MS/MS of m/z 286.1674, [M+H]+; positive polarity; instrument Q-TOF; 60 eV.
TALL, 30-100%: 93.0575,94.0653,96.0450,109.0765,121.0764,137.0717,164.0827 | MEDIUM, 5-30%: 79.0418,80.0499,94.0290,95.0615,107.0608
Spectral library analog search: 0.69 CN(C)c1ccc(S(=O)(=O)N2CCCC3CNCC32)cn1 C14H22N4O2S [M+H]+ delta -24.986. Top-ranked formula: C15H19N5O. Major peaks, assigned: 164.0827 C8H10N3O+; 137.0717 C7H9N2O+; 109.0765 C6H9N2+. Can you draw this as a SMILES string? c1(OCC)cc(N2CCN(c3ccncc3)CC2)ncn1.
